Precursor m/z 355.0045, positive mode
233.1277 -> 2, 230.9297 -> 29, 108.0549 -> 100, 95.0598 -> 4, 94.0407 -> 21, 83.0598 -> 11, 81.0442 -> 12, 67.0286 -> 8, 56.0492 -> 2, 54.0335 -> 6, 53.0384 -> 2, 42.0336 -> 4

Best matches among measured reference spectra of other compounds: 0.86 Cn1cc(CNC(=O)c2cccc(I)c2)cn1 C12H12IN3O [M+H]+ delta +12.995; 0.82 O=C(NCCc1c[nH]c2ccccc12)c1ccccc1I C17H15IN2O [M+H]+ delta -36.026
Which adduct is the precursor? [M+H]+
Neutral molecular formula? C12H11IN4O
Assign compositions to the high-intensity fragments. 230.9297 C7H4IO+; 108.0549 C5H6N3+; 83.0598 C4H7N2+; 81.0442 C4H5N2+; 67.0286 C3H3N2+
Structural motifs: amide, benzene ring, pyrazole
Give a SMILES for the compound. Cn1nccc1C=NNC(=O)c1ccccc1I
Instrument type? Orbitrap ID-X
Which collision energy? 60% (normalized)
